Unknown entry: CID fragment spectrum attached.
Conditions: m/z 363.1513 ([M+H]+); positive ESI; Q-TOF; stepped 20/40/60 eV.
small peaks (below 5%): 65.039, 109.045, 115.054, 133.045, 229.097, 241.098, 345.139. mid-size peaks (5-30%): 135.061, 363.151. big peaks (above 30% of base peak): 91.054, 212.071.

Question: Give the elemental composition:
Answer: C22H19FN2O2
Question: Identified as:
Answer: 1-benzyl-N-[2-(3-fluorophenyl)cyclopropyl]-2-oxo-1,2-dihydropyridine-3-carboxamide
Question: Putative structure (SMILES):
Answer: C(c1ccccc1)n1cccc(C(=O)NC2CC2c2cccc(F)c2)c1=O
